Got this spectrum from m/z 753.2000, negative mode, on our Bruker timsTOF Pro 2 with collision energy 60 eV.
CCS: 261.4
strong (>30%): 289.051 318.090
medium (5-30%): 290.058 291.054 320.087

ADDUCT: [2M-H]-
FORMULA: C19H20ClNO5
FRAGMENTS: 318.090 C17H17ClNO3-; 290.058 C15H13ClNO3-
GROUPS: carboxylic acid; amide; benzene ring; aryl chloride
SMILES: CCOc1cc(C(=O)NC(C)c2cccc(Cl)c2)ccc1OCC(=O)O
NAME: 2-(4-{[1-(3-chlorophenyl)ethyl]carbamoyl}-2-ethoxyphenoxy)acetic acid
